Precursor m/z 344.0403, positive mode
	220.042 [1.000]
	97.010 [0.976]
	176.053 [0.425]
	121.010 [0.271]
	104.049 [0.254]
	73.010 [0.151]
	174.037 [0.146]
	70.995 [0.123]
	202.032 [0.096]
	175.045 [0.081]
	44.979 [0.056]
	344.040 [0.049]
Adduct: [M+H]+
Neutral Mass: 343.0337
Formula: C17H13NO3S2
Smiles: Cc1nc(-c2ccccc2)sc1C(=O)OCC(=O)c1cccs1
Instrument: Orbitrap ID-X
Collision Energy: NCE 60%
